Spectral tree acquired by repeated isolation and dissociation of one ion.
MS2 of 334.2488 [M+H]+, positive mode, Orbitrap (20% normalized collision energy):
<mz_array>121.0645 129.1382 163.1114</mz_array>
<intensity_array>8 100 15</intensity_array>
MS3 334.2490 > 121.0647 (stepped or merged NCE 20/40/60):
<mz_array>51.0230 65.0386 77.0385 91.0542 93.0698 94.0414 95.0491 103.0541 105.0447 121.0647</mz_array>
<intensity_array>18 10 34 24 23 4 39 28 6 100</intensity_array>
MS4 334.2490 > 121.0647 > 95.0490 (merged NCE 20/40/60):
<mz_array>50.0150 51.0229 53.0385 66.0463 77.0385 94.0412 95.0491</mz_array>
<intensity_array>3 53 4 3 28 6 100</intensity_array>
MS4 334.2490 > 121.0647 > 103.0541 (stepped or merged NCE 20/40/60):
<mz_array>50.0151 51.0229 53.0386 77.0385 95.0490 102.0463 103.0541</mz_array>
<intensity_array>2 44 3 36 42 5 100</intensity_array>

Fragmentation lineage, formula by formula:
C19H32N3O2+ -(C11H23N3O)-> C8H9O+ -(C2H2)-> C6H7O+
C19H32N3O2+ -(C11H23N3O)-> C8H9O+ -(H2O)-> C8H7+
- What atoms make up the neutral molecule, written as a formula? C19H31N3O2
- What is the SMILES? CC(C)Oc1ccc(C(C)NC(=O)N2CCN(C(C)C)CC2)cc1
